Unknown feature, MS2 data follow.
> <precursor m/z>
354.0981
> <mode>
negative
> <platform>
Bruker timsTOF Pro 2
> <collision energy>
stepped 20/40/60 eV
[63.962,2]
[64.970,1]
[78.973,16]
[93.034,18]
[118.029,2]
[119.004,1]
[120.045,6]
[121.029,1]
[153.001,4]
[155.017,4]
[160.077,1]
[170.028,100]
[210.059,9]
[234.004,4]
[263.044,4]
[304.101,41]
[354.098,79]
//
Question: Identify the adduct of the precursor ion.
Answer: [M-H]-
Question: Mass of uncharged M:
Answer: 355.1054
Question: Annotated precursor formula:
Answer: C17H18F2NO3S-
Question: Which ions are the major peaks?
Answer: 304.101 C16H18NO3S-; 263.044 C10H11F2NO3S-; 234.004 C8H6F2NO3S-; 210.059 C10H12NO2S-; 170.028 C7H8NO2S-; 155.017 C7H7O2S-; 93.034 C6H5O-; 78.973 HNO2S-
Question: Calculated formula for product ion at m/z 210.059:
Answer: C10H12NO2S-
Question: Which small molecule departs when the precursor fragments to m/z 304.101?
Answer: CF2
Question: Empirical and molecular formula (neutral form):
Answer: C17H19F2NO3S
Question: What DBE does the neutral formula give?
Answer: 8
Question: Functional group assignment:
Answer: sulfonamide; benzene ring
Question: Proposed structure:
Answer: S(=O)(=O)(Cc1ccccc1)NC(CC)c1ccccc1OC(F)F
